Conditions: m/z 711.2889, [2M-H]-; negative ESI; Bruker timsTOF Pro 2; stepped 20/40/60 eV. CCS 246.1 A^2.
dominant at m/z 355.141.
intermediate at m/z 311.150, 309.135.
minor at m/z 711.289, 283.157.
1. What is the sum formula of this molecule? C18H20N4O4
2. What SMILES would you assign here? Cn1cncc1C(=O)Nc1cccc(C(=O)N2CCCCC2C(=O)O)c1
